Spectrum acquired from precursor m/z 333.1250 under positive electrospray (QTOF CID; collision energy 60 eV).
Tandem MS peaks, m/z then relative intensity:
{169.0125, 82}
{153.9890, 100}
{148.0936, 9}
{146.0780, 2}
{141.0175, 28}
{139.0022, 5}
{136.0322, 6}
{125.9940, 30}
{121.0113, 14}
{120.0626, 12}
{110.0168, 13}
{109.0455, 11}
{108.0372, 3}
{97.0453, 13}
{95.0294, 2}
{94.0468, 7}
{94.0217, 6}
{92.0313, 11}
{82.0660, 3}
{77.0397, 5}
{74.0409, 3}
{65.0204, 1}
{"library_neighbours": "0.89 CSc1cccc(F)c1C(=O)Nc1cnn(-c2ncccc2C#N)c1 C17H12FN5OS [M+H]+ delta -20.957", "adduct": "[M+H]+", "candidate_formulas": "C10H23ClFN4O3P (-0.9 ppm), C15H19F3N2OS (+2.1 ppm), C18H13FN6 (-2.6 ppm), C17H18ClFN4 (-8.1 ppm), C11H26Cl2N4OS (-8.2 ppm); 72 CHNOPSFCl formulas within 10 ppm", "formula": "C15H19F3N2OS", "precursor_ion": "C15H20F3N2OS+", "groups": "amide, tertiary amine, thioether, benzene ring, piperidine, aryl fluoride", "smiles": "Fc1cccc(SC)c1C(=O)NC1CCN(CC(F)F)CC1"}
